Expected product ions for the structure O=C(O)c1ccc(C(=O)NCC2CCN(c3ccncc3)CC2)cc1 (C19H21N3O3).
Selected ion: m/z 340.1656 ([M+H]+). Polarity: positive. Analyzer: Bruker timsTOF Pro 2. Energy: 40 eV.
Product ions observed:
107.061; 7 | 108.069; 14 | 121.029; 6
149.024; 69 | 161.108; 4 | 175.124; 17
294.160; 9 | 340.166; 100
Collision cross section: 190.6
